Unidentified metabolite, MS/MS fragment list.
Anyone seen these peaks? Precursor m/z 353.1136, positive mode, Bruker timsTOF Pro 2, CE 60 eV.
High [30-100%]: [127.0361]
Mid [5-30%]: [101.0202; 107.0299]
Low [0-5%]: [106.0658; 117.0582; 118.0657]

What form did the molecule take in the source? [M+H]+. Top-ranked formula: C17H18F2N2O2S. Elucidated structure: O=S(=O)(Cc1ccc(F)cc1F)NCC1(c2ccccn2)CCC1.
